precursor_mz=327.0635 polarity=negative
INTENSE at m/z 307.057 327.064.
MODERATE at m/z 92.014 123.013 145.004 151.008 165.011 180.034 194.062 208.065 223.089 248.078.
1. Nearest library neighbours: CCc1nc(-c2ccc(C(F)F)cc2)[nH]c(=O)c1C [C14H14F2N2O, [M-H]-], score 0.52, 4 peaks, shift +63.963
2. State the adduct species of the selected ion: [M-H]-
3. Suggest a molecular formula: C11H15F3N2O4S
4. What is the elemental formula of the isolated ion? C11H14F3N2O4S-
5. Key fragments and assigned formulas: 307.057 C11H13F2N2O4S-, 194.062 C10H9FNO2-
6. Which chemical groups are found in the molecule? amide, sulfonamide, furan, trifluoromethyl
7. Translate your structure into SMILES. CCCN(CC(F)(F)F)C(=O)c1ccc(S(=O)(=O)NC)o1
8. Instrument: Bruker timsTOF Pro 2
9. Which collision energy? 20/40/60 eV combined
10. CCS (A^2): 165.9
